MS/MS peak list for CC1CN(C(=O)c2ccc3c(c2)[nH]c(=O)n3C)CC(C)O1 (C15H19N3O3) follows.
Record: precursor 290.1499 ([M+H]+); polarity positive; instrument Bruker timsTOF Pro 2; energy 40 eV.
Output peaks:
{"masses": [92.0498,119.0607,147.0559,175.0508], "heights": [3,14,62,100], "annotation": ["C6H6N+","C7H7N2+","C8H7N2O+","C9H7N2O2+"]}
CCS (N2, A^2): 171.0
